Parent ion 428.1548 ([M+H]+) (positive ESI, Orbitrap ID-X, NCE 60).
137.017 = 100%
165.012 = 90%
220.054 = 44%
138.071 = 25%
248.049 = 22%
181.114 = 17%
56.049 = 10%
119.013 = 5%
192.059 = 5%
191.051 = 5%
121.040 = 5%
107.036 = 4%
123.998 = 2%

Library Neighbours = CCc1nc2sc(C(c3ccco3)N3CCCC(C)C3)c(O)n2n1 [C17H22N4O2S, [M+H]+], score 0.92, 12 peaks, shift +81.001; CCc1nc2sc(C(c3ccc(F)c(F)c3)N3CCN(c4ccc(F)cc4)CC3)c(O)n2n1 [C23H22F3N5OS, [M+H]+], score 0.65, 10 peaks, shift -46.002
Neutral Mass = 427.1478
Candidate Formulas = C21H22FN5O2S (-0.7 ppm), C16H23ClFN9S (+1.3 ppm), C20H27Cl2F4N (+4.3 ppm); 87 CHNOPSFCl formulas within 5 ppm
Formula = C21H22FN5O2S
Fragments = 220.054 C10H10N3OS+; 165.012 C7H5N2OS+; 137.017 C6H5N2S+
Groups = tertiary amine, aniline nitrogen, benzene ring, piperazine, furan, thiazole, aryl fluoride
Smiles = C1CN(C(c2ccco2)c2sc3nc(CC)nn3c2O)CCN1c1ccccc1F
